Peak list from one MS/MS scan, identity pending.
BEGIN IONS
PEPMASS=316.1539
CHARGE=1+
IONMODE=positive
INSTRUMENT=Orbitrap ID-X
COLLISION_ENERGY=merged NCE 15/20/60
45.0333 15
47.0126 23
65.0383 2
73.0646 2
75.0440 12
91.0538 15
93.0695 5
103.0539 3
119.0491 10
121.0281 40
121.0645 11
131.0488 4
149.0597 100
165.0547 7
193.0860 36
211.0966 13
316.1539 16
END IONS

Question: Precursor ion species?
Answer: [M+H]+
Question: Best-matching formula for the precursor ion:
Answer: C18H22NO4+
Question: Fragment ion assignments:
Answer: 193.0860 C11H13O3+; 149.0597 C9H9O2+; 121.0645 C8H9O+; 121.0281 C7H5O2+; 119.0491 C8H7O+; 91.0538 C7H7+; 75.0440 C3H7O2+; 45.0333 C2H5O+
Question: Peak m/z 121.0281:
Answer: C7H5O2+
Question: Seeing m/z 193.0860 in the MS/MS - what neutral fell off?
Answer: C7H9NO
Question: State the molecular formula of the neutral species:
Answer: C18H21NO4
Question: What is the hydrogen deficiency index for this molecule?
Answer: 9
Question: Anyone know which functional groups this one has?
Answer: amide; methoxy; benzene ring
Question: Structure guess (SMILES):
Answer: CCOCCOc1ccccc1C(=O)Nc1ccccc1OC
